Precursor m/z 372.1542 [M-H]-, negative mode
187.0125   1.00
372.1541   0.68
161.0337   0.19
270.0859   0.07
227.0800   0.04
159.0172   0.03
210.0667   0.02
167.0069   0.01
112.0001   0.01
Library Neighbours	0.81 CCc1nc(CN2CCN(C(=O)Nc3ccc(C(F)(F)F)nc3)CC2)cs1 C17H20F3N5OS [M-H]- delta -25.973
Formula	C17H22F3N3O3
Fragments	270.0859 C12H11F3N3O-, 187.0125 C7H2F3N2O-, 161.0337 C6H4F3N2-, 159.0172 C6H2F3N2-
Smiles	O=C(Nc1cc(C(F)(F)F)ccn1)N1CCC(OCC2CCCO2)CC1
Instrument	Bruker timsTOF Pro 2
Collision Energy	40 eV
Ccs	196.2
